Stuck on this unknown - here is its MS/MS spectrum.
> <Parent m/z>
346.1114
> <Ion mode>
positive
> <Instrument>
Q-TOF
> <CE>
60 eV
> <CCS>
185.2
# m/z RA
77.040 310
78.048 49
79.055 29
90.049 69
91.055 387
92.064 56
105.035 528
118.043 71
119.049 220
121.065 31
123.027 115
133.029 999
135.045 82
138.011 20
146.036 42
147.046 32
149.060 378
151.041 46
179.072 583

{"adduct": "[M+H]+", "formula": "C18H19NO4S", "smiles": "COC(=O)c1cc(CNC(=O)c2sccc2C2CC2)ccc1OC"}
